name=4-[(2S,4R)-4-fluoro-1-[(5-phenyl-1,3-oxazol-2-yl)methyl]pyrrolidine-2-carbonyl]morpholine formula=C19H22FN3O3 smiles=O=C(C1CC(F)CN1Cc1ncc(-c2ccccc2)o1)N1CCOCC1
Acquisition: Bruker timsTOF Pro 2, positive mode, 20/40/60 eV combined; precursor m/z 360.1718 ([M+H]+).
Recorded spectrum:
77.039 = 7 (C6H5+) | 100.076 = 12 (C5H10NO+) | 103.054 = 100 | 105.034 = 8 (C7H5O+) | 158.061 = 80 (C10H8NO+) | 215.119 = 3 (C10H16FN2O2+) | 245.109 = 24 (C14H14FN2O+) | 360.173 = 28 (C19H23FN3O3+)
CCS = 186.5
